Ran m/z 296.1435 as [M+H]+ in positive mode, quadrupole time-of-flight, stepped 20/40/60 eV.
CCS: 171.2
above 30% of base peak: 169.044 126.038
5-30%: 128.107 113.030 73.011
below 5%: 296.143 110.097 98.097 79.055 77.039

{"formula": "C14H21N3O2S", "smiles": "Cc1csc(CCNC(=O)N2CCC3(CCO3)CC2)n1"}
